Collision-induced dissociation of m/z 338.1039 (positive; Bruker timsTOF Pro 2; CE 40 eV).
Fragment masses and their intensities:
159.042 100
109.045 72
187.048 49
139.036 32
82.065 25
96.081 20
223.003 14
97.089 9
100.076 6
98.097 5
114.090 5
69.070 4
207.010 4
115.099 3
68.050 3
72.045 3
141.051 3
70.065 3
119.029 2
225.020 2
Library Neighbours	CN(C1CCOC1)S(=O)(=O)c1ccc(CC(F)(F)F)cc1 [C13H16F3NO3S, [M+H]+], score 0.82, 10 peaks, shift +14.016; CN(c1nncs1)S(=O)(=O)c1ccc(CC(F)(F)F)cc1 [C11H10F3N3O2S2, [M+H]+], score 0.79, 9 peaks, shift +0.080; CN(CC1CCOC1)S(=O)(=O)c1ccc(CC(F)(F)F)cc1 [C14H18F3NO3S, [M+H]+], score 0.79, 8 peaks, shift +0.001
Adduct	[M+H]+
Formula	C14H18F3NO3S
Smiles	O=S(=O)(c1ccc(CC(F)(F)F)cc1)N1CCC(O)C(C)C1
